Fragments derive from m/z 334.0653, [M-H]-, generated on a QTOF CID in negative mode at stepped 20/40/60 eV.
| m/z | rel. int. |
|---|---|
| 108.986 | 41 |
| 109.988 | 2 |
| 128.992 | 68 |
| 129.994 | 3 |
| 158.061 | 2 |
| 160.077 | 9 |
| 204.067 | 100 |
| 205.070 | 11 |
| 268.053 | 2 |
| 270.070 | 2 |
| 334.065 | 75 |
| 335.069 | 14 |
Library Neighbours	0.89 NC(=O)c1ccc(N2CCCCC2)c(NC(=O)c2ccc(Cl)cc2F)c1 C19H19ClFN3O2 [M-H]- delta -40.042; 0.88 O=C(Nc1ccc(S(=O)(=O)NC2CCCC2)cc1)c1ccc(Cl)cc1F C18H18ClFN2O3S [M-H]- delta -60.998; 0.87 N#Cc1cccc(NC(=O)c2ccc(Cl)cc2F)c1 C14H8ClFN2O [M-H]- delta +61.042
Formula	C17H15ClFNO3
Precursor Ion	C17H14ClFNO3-
Fragments	204.067 C11H10NO3-, 160.077 C10H10NO-, 128.992 C6H3ClF-
Rdbe	10
Groups	carboxylic acid, amide, benzene ring, aryl fluoride, aryl chloride
Smiles	CC(Cc1ccc(NC(=O)c2ccc(Cl)cc2F)cc1)C(=O)O
